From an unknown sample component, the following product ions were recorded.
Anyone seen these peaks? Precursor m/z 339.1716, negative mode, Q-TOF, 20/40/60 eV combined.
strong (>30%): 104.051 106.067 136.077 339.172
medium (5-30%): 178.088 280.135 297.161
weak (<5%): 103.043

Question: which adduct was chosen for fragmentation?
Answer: [M-H]-
Question: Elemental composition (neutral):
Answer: C20H24N2O3
Question: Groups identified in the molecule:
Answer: amide; methoxy; benzene ring
Question: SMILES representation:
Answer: C(C(=O)Nc1ccc(COC)cc1)C(NC(C)=O)c1ccc(C)cc1
